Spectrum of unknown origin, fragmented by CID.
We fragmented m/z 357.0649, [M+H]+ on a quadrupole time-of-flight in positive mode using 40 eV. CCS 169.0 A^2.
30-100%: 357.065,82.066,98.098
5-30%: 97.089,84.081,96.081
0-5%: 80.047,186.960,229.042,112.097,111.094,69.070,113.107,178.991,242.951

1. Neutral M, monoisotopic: 356.0573
2. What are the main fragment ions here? 98.098 C6H12N+, 97.089 C6H11N+, 82.066 C5H8N+
3. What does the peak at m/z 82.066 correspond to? C5H8N+
4. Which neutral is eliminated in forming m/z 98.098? C7H5ClF3NO2S
5. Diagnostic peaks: 84.081 = tetrahydropyridinium (piperidine type)
6. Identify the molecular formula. C13H16ClF3N2O2S
7. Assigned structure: O=S(=O)(NCC1CCCNC1)c1c(Cl)cccc1C(F)(F)F
8. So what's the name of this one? 2-chloro-N-[(piperidin-3-yl)methyl]-6-(trifluoromethyl)benzene-1-sulfonamide
